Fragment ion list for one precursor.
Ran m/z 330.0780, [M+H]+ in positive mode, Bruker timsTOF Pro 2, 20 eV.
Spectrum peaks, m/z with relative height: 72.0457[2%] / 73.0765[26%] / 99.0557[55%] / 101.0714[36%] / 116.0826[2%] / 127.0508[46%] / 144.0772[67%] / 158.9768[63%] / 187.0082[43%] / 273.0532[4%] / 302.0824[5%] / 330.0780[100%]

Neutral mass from [M+H]+: 330.0780 - 1.0073 = 329.0707 Da.
Mass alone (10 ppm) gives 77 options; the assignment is C14H17Cl2N3O2, error +2.9 ppm, RDBE 7.
Main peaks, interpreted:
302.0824 C13H18Cl2N3O+, loss of carbon monoxide (CO)
187.0082 C9H9Cl2+, loss of C5H9N3O2
158.9768 C7H5Cl2+, loss of C7H13N3O2
144.0772 C5H10N3O2+, loss of C9H8Cl2
127.0508 C5H7N2O2+, loss of C9H11Cl2N
101.0714 C4H9N2O+, loss of C10H9Cl2NO
99.0557 C4H7N2O+, loss of C10H11Cl2NO
73.0765 C3H9N2+, loss of C11H9Cl2NO2
Bond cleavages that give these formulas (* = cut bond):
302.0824 *CN(CCN*)C(=O)NC(C)Cc1ccc(Cl)cc1Cl
187.0082 *C(C)Cc1ccc(Cl)cc1Cl
158.9768 *Cc1ccc(Cl)cc1Cl
144.0772 *NC(=O)N1CCNC(=O)C1
ID: CC(Cc1ccc(Cl)cc1Cl)NC(=O)N1CCNC(=O)C1  FORMULA: C14H17Cl2N3O2
